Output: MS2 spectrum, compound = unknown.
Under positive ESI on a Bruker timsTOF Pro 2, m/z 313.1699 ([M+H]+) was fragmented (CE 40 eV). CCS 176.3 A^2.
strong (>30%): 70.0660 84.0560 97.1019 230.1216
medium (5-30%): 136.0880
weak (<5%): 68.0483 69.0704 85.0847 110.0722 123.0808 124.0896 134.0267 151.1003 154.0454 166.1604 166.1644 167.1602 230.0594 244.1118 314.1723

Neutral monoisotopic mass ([M+H]+): 313.1699 - 1.0073 = 312.1626 Da
Mass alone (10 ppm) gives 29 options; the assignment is C14H24N4O2S, error +2.0 ppm, RDBE 5.
Annotated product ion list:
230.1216 C11H20NO2S+, loss of C3H5N3
136.0880 C7H10N3+, loss of C7H15NO2S
110.0722 C5H8N3+, loss of C9H17NO2S
97.1019 C7H13+, loss of C7H12N4O2S
84.0560 C3H6N3+, loss of C11H19NO2S
70.0660 C4H8N+, loss of C10H17N3O2S; pyrrolinium (proline/pyrrolidine immonium)
69.0704 C5H9+, loss of C9H16N4O2S
68.0483 C4H6N+, loss of C10H19N3O2S
Structural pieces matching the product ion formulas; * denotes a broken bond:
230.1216 *C1CCCN1S(=O)(=O)CCC1CCCC1
136.0880 *CCCC(*)c1nncn1C
110.0722 *CC(*)c1nncn1C
97.1019 *CCC1CCCC1
The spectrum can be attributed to 3-[1-(2-cyclopentylethanesulfonyl)pyrrolidin-2-yl]-4-methyl-4H-1,2,4-triazole, C14H24N4O2S, Cn1cnnc1C1CCCN1S(=O)(=O)CCC1CCCC1.
